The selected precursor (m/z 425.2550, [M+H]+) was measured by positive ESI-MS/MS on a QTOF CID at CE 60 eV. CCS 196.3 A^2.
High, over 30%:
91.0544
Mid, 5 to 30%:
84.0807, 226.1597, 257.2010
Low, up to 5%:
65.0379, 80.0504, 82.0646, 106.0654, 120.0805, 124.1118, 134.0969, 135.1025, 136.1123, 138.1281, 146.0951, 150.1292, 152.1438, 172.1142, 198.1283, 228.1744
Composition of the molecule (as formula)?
C24H32N4O3
Which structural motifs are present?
amide; tertiary amine; urea; benzene ring; piperidine; pyrrolidine; furan
Identify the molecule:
3-{2-[2-(1-benzylpiperidin-4-yl)pyrrolidin-1-yl]acetyl}-1-[(furan-2-yl)methyl]urea
What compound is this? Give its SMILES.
O=C(NCc1ccco1)NC(=O)CN1CCCC1C1CCN(Cc2ccccc2)CC1
